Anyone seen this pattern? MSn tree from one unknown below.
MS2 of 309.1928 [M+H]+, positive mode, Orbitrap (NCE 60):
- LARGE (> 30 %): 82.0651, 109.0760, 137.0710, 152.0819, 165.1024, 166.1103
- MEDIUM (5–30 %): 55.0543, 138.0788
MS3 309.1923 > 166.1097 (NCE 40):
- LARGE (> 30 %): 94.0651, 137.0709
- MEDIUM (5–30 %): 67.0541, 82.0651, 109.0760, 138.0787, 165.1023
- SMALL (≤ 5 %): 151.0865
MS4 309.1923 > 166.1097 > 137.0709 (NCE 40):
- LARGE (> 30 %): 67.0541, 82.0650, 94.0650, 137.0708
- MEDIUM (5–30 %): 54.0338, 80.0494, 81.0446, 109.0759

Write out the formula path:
C15H25N4O3+ -(C6H11N2O2)-> C9H14N2O+ -(C2H5)-> C7H9N2O+
Formula: C15H24N4O3
Smiles: CCNC(=O)N1CCCCC1c1nnc(C2CCOCC2)o1
